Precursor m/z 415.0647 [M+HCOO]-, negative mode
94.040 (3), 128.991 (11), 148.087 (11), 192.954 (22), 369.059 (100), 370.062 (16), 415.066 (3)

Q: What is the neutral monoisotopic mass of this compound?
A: 370.0667
Q: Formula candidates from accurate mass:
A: C15H16ClFN4O2S (-0.4 ppm), C17H16F2O5S (-5.8 ppm), C14H19N4O2PS2 (-6.0 ppm), C18H12F2N4OS (-9.4 ppm), C26H10O3 (+9.5 ppm); 173 CHNOPSFCl formulas within 10 ppm
Q: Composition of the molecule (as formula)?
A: C15H16ClFN4O2S
Q: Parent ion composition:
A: C16H17ClFN4O4S-
Q: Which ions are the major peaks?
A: 369.059 C15H15ClFN4O2S-; 192.954 C6H3ClFO2S-; 128.991 C6H3ClF-
Q: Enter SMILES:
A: C1CN(S(=O)(=O)c2ccc(F)cc2Cl)CCC1Nc1cccnn1
Q: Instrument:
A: Bruker timsTOF Pro 2
Q: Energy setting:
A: stepped 20/40/60 eV
Q: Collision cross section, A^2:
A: 187.4
